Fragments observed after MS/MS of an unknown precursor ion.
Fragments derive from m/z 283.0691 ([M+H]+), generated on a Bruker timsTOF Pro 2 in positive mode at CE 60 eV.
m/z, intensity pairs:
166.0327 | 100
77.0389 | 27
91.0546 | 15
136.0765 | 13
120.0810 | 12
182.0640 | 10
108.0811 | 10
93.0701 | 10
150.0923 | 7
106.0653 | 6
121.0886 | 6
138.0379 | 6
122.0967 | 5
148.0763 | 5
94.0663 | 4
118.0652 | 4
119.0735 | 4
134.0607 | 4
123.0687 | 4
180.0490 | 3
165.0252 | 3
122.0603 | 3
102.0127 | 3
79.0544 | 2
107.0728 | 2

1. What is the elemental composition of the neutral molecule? C11H14N4OS2
2. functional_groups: methoxy, aniline nitrogen, thioether, pyridine
3. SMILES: COc1c(C)cnc(CSc2nnc(N)s2)c1C
